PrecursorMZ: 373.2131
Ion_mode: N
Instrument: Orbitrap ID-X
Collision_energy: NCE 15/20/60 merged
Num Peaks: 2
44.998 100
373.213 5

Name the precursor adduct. [M+HCOO]-
Theoretical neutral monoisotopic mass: 328.2151
Formula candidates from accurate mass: C20H28N2O2 (-0.6 ppm), C12H30ClFN6O (-1.4 ppm), C13H28N8S (-2.6 ppm), C17H29FN2O3 (-4.0 ppm); 11 CHNOPSFCl formulas within 5 ppm
Molecular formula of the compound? C20H28N2O2
Tentative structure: CC1(C)CC(NC(=O)NC2CCOC(C3CC3)C2)c2ccccc21
Compound: 1-(2-cyclopropyloxan-4-yl)-3-(3,3-dimethyl-2,3-dihydro-1H-inden-1-yl)urea
